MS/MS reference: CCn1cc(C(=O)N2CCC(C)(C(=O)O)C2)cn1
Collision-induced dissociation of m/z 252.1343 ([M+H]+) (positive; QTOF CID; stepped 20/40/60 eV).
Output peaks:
{"x": [84.081,95.024,112.076,123.056,206.130,252.135],
 "ab": [0.02,0.76,0.03,1.00,0.05,0.12],
 "annotation": ["C5H10N+","C4H3N2O+","C6H10NO+","C6H7N2O+","C11H16N3O+","C12H18N3O3+"]}
